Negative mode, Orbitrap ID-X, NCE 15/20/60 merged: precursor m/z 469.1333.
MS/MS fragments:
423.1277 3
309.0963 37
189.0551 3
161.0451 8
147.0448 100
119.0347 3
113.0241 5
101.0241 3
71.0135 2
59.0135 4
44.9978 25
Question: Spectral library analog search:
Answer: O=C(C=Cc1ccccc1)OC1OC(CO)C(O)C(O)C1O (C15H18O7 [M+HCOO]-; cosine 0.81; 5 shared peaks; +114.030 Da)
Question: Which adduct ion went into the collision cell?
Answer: [M+HCOO]-
Question: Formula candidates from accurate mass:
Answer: C14H20ClF3N8O2 (+0.3 ppm), C10H30ClN8O2PS2 (-2.0 ppm), C17H19ClF2N8O (+3.0 ppm), C16H28F4O4S2 (-3.3 ppm), C20H24O10 (-4.4 ppm); 114 CHNOPSFCl formulas within 5 ppm
Question: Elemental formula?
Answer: C20H24O10
Question: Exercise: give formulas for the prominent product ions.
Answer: 309.0963 C15H17O7-; 147.0448 C9H7O2-; 44.9978 CHO2-
Question: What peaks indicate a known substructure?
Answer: 113.0241 = hexuronic-acid or hexose ring fragment, 59.0135 = acetate or sugar cross-ring ion
Question: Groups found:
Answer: ester, alcohol, glycoside, benzene ring
Question: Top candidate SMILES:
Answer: C=C(C(=O)OCC1OC(OC(=O)C=Cc2ccccc2)C(O)C(O)C1O)C(O)CO
